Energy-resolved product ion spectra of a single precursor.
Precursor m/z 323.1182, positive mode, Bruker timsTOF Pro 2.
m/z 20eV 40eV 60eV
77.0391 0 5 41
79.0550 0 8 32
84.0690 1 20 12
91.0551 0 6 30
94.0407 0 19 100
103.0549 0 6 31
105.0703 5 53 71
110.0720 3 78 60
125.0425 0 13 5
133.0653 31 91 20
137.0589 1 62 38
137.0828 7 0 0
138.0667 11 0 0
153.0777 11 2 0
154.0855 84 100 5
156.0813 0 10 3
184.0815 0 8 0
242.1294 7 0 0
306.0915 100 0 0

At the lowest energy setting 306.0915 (C14H16N3O3S+) is the base peak; at the highest, 94.0407 (C4H4N3+) is.
adduct	[M+H]+
fragments	306.0915 C14H16N3O3S+, 153.0777 C6H9N4O+, 138.0667 C6H8N3O+, 125.0425 C7H9S+, 110.0720 C5H8N3+, 105.0703 C8H9+, 103.0549 C8H7+, 94.0407 C4H4N3+
formula	C14H18N4O3S
smiles	CCn1cc(NS(=O)(=O)c2ccc(C)cc2C)c(C(N)=O)n1
